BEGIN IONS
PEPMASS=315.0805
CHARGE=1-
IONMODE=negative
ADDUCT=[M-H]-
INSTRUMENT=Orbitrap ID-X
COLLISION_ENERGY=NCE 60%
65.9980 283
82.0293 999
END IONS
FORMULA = C16H16N2O3S
SMILES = Cc1oncc1C(=O)N(CCc1cccs1)Cc1ccoc1
